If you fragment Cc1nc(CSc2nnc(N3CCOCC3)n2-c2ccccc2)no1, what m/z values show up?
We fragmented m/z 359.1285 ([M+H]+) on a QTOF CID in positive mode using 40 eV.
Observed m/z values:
171.034:13 189.103:25 205.055:100 217.055:15 218.062:14 262.089:57 263.096:60 359.129:13
